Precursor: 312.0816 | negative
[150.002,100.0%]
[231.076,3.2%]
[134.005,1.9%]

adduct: [M-H]-
formula: C16H15N3O2S
rdbe: 11
smiles: CONC(=O)c1ccccc1SCc1cn2ccccc2n1
instrument: Bruker timsTOF Pro 2
collision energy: 60 eV
ccs: 174.2
